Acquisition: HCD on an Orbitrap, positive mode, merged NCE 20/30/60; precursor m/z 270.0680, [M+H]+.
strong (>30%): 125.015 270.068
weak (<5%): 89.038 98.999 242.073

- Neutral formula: C16H12ClNO
- Give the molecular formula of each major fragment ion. 125.015 C7H6Cl+, 89.038 C7H5+
- Neutral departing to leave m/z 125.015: C9H7NO
- Key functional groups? aldehyde, benzene ring, indole, aryl chloride
- What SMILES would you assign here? c1cccc2c(C=O)cn(Cc3ccc(Cl)cc3)c12
- Compound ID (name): Oncrasin-1
